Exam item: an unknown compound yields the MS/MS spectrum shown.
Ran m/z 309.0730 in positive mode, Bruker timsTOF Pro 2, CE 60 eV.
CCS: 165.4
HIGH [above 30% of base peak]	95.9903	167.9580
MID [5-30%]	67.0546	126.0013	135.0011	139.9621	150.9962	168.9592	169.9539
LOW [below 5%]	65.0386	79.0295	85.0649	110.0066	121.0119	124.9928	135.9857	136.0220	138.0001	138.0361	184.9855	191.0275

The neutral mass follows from [M+H]+ as 309.0730 - 1.0073 = 308.0657 Da.
The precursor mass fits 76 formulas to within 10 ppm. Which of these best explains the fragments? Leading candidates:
C14H16N2O2S2 +1.3 ppm, 91%
C7H13F4N4O3P -1.4 ppm, 82%
C9H17ClN6S2 +4.1 ppm, 86%
Of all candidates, C14H16N2O2S2 explains the product ions best (+1.3 ppm, RDBE 8).
Reading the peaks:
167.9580 C6H2NOS2+, loss of C8H15NO
150.9962 C6H3N2OS+, loss of C8H14OS
135.9857 C6H2NOS+, loss of C8H15NOS
135.0011 C6H3N2S+, loss of C8H14O2S
67.0546 C5H7+, loss of C9H10N2O2S2
65.0386 C5H5+, loss of C9H12N2O2S2
Spectrum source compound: C=CCn1c(SC2CCOCC2)nc2ccsc2c1=O, C14H16N2O2S2.
